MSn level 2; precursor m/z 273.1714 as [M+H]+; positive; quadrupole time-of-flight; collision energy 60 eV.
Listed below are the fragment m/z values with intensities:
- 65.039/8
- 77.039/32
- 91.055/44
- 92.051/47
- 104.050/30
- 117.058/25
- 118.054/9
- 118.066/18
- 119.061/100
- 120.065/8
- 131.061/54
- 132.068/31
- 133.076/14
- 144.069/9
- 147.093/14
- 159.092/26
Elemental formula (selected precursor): C15H21N4O+
Annotated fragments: 159.092 C10H11N2+; 147.093 C9H11N2+; 144.069 C9H8N2+; 133.076 C8H9N2+; 132.068 C8H8N2+; 131.061 C8H7N2+; 119.061 C7H7N2+; 77.039 C6H5+
Ion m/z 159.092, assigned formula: C10H11N2+
Can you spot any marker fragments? 77.039 = phenyl
Candidate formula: C15H20N4O
Ring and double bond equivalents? 8
Putative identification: N-{1-[(1-ethyl-1H-1,3-benzodiazol-2-yl)methyl]azetidin-3-yl}acetamide
Identify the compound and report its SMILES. CCn1c(CN2CC(NC(C)=O)C2)nc2ccccc21
